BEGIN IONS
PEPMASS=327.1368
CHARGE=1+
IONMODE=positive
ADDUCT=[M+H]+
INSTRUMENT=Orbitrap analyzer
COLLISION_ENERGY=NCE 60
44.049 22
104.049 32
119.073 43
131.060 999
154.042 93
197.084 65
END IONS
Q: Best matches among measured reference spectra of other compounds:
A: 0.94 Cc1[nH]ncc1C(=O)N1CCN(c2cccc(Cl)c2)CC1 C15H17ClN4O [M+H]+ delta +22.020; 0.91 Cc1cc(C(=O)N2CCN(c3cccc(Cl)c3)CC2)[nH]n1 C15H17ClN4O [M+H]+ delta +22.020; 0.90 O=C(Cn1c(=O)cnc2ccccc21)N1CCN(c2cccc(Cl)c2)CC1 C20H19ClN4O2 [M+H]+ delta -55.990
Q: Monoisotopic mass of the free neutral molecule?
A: 326.1298
Q: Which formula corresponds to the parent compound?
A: C18H19ClN4
Q: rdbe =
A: 11
Q: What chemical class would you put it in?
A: Diazinanes / Piperazines
Q: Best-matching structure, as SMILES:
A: Clc1ccc(N2CCN(Cc3c[nH]c4ncccc34)CC2)cc1
